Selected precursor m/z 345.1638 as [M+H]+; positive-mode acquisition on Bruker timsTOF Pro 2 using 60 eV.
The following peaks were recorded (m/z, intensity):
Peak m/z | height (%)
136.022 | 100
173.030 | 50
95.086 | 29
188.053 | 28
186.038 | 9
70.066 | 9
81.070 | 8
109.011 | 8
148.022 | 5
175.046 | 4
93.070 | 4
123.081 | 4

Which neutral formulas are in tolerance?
C19H24N2O2S (+2.0 ppm), C17H26FO4P (+3.6 ppm), C13H29ClN2O4S (+8.3 ppm), C12H29N2O5PS (+8.8 ppm); 64 CHNOPSFCl formulas within 10 ppm
Give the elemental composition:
C19H24N2O2S
Telltale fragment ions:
70.066 = pyrrolinium (proline/pyrrolidine immonium)
SMILES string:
O=C(CC1(O)CCCCC1)N1CCCC1c1nc2ccccc2s1
